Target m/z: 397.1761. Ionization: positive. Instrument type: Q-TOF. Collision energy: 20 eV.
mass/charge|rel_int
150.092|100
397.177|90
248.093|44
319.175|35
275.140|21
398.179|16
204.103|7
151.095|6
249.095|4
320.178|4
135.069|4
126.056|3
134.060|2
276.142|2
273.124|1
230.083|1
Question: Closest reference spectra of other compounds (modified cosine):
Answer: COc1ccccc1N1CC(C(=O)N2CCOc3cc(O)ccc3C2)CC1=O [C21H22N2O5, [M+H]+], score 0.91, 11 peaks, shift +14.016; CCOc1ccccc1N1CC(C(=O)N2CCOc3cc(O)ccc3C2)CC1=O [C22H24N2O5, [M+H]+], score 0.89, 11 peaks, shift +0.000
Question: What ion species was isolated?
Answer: [M+H]+
Question: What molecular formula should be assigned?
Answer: C22H24N2O5
Question: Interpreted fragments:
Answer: 275.140 C15H19N2O3+; 248.093 C13H14NO4+; 204.103 C12H14NO2+; 150.092 C9H12NO+; 135.069 C8H9NO+; 126.056 C6H8NO2+
Question: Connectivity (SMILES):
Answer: c12ccc(O)cc1OCCN(C(=O)C1CC(=O)N(c3cc(C)ccc3OC)C1)C2
